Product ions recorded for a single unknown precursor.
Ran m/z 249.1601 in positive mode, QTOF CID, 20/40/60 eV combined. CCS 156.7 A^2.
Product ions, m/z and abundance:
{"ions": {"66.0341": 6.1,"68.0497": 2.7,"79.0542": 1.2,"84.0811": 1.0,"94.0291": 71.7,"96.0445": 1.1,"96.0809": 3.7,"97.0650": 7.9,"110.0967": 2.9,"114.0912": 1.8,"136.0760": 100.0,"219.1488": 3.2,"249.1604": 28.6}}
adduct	[M+H-H2O]+
formula	C14H22N2O3
smiles	CC(C)n1cccc1C(=O)NCC1(O)CCOCC1
